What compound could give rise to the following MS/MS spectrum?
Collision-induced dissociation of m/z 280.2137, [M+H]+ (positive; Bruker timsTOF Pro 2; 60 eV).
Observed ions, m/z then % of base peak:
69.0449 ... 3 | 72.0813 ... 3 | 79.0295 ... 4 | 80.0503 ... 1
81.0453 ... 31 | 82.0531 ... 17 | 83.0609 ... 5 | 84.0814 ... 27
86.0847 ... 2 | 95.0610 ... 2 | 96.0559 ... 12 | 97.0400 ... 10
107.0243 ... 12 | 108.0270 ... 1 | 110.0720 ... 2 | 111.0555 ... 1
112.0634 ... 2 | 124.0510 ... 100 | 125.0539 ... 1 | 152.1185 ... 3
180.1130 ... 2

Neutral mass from [M+H]+: 280.2137 - 1.0073 = 279.2064 Da.
5 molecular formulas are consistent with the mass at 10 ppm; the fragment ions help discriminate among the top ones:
C14H25N5O +1.8 ppm, 99%
C11H26FN5O2 -2.3 ppm, 29%
C12H30N3O2P -4.1 ppm, 21%
C13H30ClN3O -4.7 ppm, 2%
C13H29NO5 +6.6 ppm, 1%
Fragment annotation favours C14H25N5O, with a +1.8 ppm error and RDBE of 5.
Can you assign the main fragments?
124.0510 C5H6N3O+, loss of C9H20N2
96.0559 C4H6N3+, loss of C10H20N2O
84.0814 C5H10N+, loss of C9H16N4O
82.0531 C4H6N2+, loss of C10H20N3O
81.0453 C4H5N2+, loss of C10H21N3O
Explained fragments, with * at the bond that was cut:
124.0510 *C(=O)Nc1cnn(*)c1C
96.0559 *Nc1cnn(*)c1C
84.0814 *CC(C*)N(C)C
81.0453 *c1cnn(*)c1C
Hit: N-(1-butyl-5-methyl-1H-pyrazol-4-yl)-3-(dimethylamino)azetidine-1-carboxamide, C14H25N5O, CCCCn1ncc(NC(=O)N2CC(N(C)C)C2)c1C
